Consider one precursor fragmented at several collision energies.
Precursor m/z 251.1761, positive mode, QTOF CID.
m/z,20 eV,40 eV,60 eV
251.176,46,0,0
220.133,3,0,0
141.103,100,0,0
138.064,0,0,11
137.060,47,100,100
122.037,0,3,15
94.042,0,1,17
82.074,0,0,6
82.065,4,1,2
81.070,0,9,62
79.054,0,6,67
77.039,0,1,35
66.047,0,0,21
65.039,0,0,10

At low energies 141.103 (C7H13N2O+) dominates the spectrum; 137.060 (C8H9O2+) does so at high energies.
Adduct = [M+H]+
Formula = C14H22N2O2
Smiles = CCc1oc(C(=O)N2CCC(CNC)C2)cc1C
